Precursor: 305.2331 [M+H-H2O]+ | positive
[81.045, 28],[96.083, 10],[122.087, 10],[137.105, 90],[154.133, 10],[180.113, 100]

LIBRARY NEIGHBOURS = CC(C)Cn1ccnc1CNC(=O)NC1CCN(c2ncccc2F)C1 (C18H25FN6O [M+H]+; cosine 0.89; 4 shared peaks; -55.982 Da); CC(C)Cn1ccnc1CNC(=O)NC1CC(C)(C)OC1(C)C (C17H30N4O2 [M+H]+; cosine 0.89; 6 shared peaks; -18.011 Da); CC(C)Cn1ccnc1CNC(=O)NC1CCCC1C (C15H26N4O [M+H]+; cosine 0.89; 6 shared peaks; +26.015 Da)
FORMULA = C17H30N4O2
FRAGMENTS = 180.113 C9H14N3O+; 154.133 C8H16N3+; 137.105 C8H13N2+; 81.045 C4H5N2+
SMILES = OC1(CNC(=O)NCc2nccn2CC(C)C)CCCCCC1
NAME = 1-[(1-hydroxycycloheptyl)methyl]-3-{[1-(2-methylpropyl)-1H-imidazol-2-yl]methyl}urea
INSTRUMENT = Bruker timsTOF Pro 2
COLLISION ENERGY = 40 eV
CCS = 178.4
